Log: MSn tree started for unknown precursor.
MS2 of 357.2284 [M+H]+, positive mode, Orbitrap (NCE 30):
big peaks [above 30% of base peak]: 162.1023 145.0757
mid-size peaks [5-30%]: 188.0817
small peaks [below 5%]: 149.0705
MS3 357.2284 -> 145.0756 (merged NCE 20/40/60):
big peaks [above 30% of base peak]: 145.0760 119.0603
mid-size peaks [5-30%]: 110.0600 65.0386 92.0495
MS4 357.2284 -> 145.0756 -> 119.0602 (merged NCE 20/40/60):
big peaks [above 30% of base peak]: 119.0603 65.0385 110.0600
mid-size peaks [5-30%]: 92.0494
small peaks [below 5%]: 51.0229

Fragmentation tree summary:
C20H29N4O2+ -(C11H20N2O2)-> C9H9N2+ -(C2H2)-> C7H7N2+
- Suggest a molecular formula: C20H28N4O2
- Resolved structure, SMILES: Cc1ccc2nc(CNC(=O)NC3CCC4(CCOCC4)CC3)cn2c1
